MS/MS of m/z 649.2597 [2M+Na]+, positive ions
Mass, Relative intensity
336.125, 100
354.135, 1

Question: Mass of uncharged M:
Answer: 313.1348
Question: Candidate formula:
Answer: C15H23NO4S
Question: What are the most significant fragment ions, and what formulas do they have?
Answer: 336.125 C15H23NNaO4S+
Question: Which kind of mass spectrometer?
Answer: Bruker timsTOF Pro 2
Question: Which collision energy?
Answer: 20 eV
Question: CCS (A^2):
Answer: 259.8
